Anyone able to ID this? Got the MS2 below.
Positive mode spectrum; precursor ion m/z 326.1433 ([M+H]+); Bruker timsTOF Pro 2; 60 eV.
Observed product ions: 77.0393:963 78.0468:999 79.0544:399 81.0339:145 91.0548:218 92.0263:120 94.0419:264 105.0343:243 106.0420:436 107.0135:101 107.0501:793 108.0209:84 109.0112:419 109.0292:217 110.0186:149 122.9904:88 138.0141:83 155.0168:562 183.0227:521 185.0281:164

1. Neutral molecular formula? C16H23NO4S
2. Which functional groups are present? amide; benzene ring
3. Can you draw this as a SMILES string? CS(=O)(=O)c1ccc(OCC(=O)NC2CCCCCC2)cc1
